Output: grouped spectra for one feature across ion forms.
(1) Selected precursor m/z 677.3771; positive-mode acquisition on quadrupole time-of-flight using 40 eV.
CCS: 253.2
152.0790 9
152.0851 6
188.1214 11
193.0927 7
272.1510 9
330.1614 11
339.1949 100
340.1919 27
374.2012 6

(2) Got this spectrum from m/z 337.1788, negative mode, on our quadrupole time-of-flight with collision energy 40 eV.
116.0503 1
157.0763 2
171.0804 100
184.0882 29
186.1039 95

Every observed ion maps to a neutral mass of 338.1849 from 677.3771 as [2M+H]+; 338.1861 from 337.1788 as [M-H]-.
Give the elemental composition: C18H22N6O
Annotate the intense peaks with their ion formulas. from the [2M+H]+ precursor, 339.1949 C18H23N6O+
Which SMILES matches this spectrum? Cc1ccccc1-c1cc(NC(=O)NCCCn2ccnc2)n(C)n1
